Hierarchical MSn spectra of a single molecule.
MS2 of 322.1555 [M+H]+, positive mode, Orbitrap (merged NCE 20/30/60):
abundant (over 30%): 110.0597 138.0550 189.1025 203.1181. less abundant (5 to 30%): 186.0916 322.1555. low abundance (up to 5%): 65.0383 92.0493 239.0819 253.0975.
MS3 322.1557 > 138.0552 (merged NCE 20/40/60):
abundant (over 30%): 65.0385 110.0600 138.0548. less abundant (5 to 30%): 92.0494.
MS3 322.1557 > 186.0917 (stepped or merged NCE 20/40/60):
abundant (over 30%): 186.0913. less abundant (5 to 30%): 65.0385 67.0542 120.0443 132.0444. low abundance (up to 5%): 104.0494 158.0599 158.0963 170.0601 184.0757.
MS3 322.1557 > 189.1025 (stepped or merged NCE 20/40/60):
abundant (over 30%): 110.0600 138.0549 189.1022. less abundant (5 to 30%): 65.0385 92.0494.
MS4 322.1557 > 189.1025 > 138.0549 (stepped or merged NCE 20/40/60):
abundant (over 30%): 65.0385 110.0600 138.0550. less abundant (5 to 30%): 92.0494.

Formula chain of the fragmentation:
C19H20N3O2+ -(C7H8N2O)-> C12H12NO+
C19H20N3O2+ -(C8H7NO)-> C11H13N2O+
{"formula": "C19H19N3O2", "smiles": "Cc1ccc(C(=O)N2CCCCC2c2nc3ccccc3o2)nc1"}
